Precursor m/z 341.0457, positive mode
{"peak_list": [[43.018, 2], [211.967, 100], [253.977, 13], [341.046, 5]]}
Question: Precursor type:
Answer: [M+H]+
Question: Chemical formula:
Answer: C15H14Cl2N2O3
Question: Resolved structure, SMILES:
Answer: Cc1onc(-c2c(Cl)cccc2Cl)c1C(=O)N1CCOCC1
Question: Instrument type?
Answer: Orbitrap ID-X
Question: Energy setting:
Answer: 30% (normalized)
